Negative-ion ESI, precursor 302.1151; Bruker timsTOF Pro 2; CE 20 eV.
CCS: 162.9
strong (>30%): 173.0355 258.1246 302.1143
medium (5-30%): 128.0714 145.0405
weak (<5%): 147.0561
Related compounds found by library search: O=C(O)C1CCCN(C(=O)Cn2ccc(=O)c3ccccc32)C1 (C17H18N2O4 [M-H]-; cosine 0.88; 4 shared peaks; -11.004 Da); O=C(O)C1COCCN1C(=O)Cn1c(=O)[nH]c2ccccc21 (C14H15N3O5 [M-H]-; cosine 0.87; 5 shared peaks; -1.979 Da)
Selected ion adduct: [M-H]-
Formulas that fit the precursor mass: C8H23ClN5O3P (-1.1 ppm), C15H17N3O4 (+1.6 ppm), C13H14FN7O (-6.6 ppm), C8H22FN5O2S2 (+8.2 ppm); 37 CHNOPSFCl formulas within 10 ppm
What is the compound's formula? C15H17N3O4
Which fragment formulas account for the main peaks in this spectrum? 258.1246 C14H16N3O2-; 173.0355 C9H5N2O2-; 128.0714 C6H10NO2-
Functional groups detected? carboxylic acid, amide, benzene ring, piperidine, imidazole
Inferred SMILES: O=C(O)C1CCCN(C(=O)Cn2c(=O)[nH]c3ccccc32)C1
